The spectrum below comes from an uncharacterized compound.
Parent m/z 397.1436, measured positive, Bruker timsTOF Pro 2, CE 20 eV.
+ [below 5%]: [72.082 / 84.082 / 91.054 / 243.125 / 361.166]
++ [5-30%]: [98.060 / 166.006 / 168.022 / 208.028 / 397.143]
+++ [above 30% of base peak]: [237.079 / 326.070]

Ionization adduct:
[M+H]+
Elemental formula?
C21H21ClN4O2
Which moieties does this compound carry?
amide, aniline nitrogen, benzene ring, pyrrolidine, aryl chloride
Tentative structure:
O=C(c1ccc(Cl)cc1NCc1noc(Cc2ccccc2)n1)N1CCCC1
